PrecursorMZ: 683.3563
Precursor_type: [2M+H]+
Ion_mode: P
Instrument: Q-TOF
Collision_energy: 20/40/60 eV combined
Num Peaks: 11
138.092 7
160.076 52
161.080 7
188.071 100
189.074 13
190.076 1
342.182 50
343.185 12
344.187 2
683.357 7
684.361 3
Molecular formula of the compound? C19H23N3O3
Count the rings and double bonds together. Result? 10
Please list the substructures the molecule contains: amide; lactam; benzene ring
Putative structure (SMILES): O=C1CC2(NC(=O)CN3CCc4ccccc4C3=O)CCCCC2N1
